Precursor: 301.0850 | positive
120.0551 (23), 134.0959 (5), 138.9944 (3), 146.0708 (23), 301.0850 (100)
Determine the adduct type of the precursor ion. [M+H]+
Which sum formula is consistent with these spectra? C15H13ClN4O
Peak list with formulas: 146.0708 C8H8N3+; 138.9944 C7H4ClO+; 120.0551 C6H6N3+
SMILES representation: CC(NC(=O)c1ccc(Cl)cc1)c1nnc2ccccn12
Instrument: Orbitrap ID-X
Which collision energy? NCE 20%
